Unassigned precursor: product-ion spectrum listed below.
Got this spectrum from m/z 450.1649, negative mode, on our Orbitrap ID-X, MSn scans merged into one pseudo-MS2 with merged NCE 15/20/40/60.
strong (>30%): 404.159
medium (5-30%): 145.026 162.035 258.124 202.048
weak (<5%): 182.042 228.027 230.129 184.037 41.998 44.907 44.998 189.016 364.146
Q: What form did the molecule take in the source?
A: [M+HCOO]-
Q: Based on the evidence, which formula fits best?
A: C21H22F3N3O2
Q: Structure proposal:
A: O=C(CNC(=O)c1cccc(C(F)(F)F)c1)NC1CCN(Cc2ccccc2)C1
